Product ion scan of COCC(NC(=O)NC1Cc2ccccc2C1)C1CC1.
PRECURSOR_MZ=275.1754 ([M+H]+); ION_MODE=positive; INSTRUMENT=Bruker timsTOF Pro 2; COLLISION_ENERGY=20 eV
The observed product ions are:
65.0389/3 C5H5+
67.0546/54 C5H7+
69.0704/4 C5H9+
74.0601/4 C3H8NO+
84.0812/15 C5H10N+
99.0808/91 C6H11O+
116.1074/100 C6H14NO+
117.0703/12 C9H9+
134.0971/4 C9H12N+
177.1027/48 C10H13N2O+
243.1495/13 C15H19N2O+
275.1756/55 C16H23N2O2+
